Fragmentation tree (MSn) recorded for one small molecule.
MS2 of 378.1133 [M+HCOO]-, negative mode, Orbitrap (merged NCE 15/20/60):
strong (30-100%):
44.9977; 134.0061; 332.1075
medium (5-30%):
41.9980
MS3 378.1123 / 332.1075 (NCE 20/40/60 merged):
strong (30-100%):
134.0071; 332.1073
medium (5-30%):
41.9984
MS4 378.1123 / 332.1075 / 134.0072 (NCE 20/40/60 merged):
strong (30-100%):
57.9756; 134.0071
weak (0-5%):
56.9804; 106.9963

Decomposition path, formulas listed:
C17H20N3O5S-, minus CH2O2 gives C16H18N3O3S-, minus C9H14N2O3 gives C7H4NS-
FORMULA	C16H19N3O3S
SMILES	COC(=O)N1CCC(CNC(=O)c2ccc3ncsc3c2)CC1
